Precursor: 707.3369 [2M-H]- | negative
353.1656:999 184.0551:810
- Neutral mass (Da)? 354.1726
- What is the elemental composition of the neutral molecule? C16H26N4O3S
- Elemental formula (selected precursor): C32H51N8O6S2-
- Exercise: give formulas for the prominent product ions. 353.1656 C16H25N4O3S-; 184.0551 C7H10N3OS-
- Predicted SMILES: O=C(NCC1(O)CCCCCC1)Nc1nnc(C2CCOCC2)s1
- So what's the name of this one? 1-[(1-hydroxycycloheptyl)methyl]-3-[5-(oxan-4-yl)-1,3,4-thiadiazol-2-yl]urea
- Which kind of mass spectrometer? Bruker timsTOF Pro 2
- CE: stepped 20/40/60 eV
- Collision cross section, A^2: 282.1
